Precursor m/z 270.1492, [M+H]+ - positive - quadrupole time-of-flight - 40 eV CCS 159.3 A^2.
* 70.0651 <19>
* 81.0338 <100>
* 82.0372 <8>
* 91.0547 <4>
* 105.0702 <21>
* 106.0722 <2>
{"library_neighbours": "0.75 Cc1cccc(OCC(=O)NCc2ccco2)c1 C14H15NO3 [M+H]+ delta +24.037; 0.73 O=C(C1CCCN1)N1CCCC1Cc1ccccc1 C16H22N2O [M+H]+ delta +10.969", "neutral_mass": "269.1416", "formula": "C17H19NO2", "precursor_ion": "C17H20NO2+", "smiles": "O=C(CCc1ccccc1)N(Cc1ccco1)C1CC1"}
